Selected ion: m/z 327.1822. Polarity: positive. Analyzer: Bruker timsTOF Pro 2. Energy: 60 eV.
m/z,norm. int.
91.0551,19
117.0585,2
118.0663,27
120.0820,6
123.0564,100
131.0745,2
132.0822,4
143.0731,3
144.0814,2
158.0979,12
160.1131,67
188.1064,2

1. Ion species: [M+H]+
2. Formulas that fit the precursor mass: C15H31FO2S2 (-0.1 ppm), C18H22N4O2 (+2.0 ppm), C13H28FN2O4P (-6.6 ppm), C12H27ClN4O4 (+8.7 ppm); 33 CHNOPSFCl formulas within 10 ppm
3. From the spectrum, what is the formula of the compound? C18H22N4O2
4. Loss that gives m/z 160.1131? C7H9N3O2
5. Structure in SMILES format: Cc1ccc(N2CCCC(NC(=O)c3cc(C)n(C)n3)C2=O)cc1
